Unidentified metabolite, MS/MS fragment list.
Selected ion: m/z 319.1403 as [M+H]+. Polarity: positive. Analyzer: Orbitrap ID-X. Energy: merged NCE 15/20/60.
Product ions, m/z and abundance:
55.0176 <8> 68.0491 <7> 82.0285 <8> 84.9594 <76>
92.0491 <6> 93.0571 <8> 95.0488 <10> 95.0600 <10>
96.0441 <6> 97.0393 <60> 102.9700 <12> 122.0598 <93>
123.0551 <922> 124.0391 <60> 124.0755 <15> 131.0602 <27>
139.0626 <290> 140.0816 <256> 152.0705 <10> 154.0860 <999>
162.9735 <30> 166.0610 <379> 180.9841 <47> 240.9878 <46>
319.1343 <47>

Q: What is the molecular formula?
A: C15H18N4O4
Q: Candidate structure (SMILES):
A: c1(NC(=O)NCCn2ncccc2=O)ccc(OC)cc1OC
